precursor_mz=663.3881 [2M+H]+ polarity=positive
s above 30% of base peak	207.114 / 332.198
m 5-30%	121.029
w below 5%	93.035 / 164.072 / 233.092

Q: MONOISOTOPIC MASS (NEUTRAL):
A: 331.1896
Q: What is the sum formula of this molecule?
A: C18H25N3O3
Q: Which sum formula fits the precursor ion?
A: C36H51N6O6+
Q: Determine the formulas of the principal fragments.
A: 332.198 C18H26N3O3+; 207.114 C11H15N2O2+; 121.029 C7H5O2+
Q: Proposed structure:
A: O=C(NCC1CCCC1)N1CCN(C(=O)c2cccc(O)c2)CC1
Q: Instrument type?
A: Bruker timsTOF Pro 2
Q: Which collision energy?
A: 20/40/60 eV combined
Q: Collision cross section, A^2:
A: 243.6
